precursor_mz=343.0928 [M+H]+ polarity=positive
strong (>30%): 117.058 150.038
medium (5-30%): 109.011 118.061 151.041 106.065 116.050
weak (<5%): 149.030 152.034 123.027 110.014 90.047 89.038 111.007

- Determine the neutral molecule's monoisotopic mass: 342.0850
- What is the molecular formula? C15H16F2N2O3S
- Ion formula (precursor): C15H17F2N2O3S+
- Best-matching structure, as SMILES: N1(CC(=O)N2CC(OCC(F)F)C2)C(=O)CSc2ccccc21
- Instrument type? Bruker timsTOF Pro 2
- CE: 60 eV
- CCS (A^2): 173.5
